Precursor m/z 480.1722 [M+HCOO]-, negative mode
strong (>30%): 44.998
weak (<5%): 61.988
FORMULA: C20H26FN5O3S
RDBE: 10
SMILES: Cn1cnc(S(=O)(=O)N2CCC(C(=O)N3CCN(c4ccc(F)cc4)CC3)CC2)c1
NAME: 1-(4-FLUOROPHENYL)-4-{1-[(1-METHYL-1H-IMIDAZOL-4-YL)SULFONYL]PIPERIDINE-4-CARBONYL}PIPERAZINE
INSTRUMENT: Orbitrap ID-X
COLLISION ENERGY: 60% (normalized)
